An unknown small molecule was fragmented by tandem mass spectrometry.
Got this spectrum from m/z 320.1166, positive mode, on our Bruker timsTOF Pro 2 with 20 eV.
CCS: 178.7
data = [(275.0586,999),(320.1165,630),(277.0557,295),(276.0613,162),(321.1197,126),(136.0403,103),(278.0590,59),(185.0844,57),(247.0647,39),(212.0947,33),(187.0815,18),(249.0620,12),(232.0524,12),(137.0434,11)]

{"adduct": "[M+H]+", "fragments": "275.0586 C14H12ClN2O2+, 185.0844 C9H14ClN2+, 136.0403 C7H6NO2+", "formula": "C16H18ClN3O2", "groups": "amide; tertiary amine; benzene ring; pyridine; aryl chloride", "smiles": "Cc1ccc(C(=O)Nc2ccc(Cl)c(CN(C)C)c2)c(=O)[nH]1", "name": "N-{4-chloro-3-[(dimethylamino)methyl]phenyl}-6-methyl-2-oxo-1,2-dihydropyridine-3-carboxamide"}
